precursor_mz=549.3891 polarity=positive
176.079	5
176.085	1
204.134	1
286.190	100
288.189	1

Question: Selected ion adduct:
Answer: [2M+Na]+
Question: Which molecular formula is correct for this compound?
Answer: C15H25N3O
Question: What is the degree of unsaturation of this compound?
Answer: 5
Question: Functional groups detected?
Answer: amide, pyrazole
Question: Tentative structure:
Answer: Cc1cnn(CCC(=O)NC2(C)CCCCCC2)c1
Question: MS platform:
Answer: Bruker timsTOF Pro 2
Question: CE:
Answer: 60 eV
Question: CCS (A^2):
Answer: 239.6
